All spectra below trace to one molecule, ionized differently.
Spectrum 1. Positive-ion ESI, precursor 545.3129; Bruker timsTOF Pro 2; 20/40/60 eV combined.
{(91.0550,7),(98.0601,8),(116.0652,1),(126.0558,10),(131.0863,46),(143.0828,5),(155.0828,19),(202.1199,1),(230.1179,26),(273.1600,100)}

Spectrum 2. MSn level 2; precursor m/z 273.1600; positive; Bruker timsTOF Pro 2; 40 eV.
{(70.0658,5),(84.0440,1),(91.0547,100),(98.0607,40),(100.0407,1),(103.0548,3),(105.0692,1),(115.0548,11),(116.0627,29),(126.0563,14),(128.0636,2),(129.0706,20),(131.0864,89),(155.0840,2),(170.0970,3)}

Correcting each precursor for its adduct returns 272.1528 from 545.3129 as [2M+H]+; 272.1527 from 273.1600 as [M+H]+.
{"formula": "C16H20N2O2", "fragments": "from the [2M+H]+ precursor, 273.1600 C16H21N2O2+; 230.1179 C14H16NO2+; 155.0828 C7H11N2O2+; 131.0863 C10H11+; 126.0558 C6H8NO2+", "smiles": "c1cccc(C2CC2CNC(=O)C2CC(=O)N(C)C2)c1"}
